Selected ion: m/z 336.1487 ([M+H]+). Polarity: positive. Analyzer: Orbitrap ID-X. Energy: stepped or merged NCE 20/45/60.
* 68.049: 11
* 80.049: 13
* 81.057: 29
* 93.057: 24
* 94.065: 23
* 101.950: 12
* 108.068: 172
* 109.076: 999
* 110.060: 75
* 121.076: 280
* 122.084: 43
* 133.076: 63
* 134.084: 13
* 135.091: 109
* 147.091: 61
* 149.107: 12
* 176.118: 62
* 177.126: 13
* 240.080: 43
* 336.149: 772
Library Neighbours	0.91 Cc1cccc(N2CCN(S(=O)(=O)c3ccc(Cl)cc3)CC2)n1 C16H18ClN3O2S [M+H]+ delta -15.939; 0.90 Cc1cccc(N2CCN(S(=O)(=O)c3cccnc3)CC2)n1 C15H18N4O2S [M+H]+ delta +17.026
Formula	C15H21N5O2S
Fragments	240.080 C10H14N3O2S+; 176.118 C10H14N3+; 147.091 C9H11N2+; 135.091 C8H11N2+; 133.076 C8H9N2+; 121.076 C7H9N2+; 109.076 C6H9N2+; 108.068 C6H8N2+
Smiles	Cc1ccnc(N2CCN(S(=O)(=O)c3c(C)cnn3C)CC2)c1
